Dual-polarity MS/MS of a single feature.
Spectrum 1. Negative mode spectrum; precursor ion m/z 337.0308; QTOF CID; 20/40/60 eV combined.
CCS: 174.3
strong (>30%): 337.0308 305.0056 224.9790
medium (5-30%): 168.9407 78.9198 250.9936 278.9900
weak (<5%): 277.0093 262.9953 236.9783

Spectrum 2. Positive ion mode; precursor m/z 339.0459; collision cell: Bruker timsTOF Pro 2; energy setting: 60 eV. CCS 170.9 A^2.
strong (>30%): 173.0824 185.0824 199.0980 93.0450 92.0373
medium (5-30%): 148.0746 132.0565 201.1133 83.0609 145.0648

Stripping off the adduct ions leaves 338.0381 from 337.0308 as [M-H]-, 338.0386 from 339.0459 as [M+H]+.
1. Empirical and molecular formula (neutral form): C13H15BrN4O2
2. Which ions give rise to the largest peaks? from the [M+H]+ precursor, 199.0980 C11H11N4+; 185.0824 C10H9N4+; 173.0824 C9H9N4+; 93.0450 C5H5N2+; 92.0373 C5H4N2+
3. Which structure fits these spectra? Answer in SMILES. COC(=O)C1CCc2nnc(-c3cc(Br)c[nH]3)n2CC1
